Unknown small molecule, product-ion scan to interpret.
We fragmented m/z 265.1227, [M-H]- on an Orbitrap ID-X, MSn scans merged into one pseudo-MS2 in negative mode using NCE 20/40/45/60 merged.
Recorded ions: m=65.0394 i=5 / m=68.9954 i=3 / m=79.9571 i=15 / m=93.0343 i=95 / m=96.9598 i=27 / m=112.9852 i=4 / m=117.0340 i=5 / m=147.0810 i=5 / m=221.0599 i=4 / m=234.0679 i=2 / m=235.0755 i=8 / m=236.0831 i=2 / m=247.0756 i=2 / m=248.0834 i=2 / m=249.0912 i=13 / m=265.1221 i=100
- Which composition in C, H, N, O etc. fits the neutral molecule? C18H18O2
- SMILES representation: CC=C(C(=CC)c1ccc(O)cc1)c1ccc(O)cc1
- Identity: dienestrol
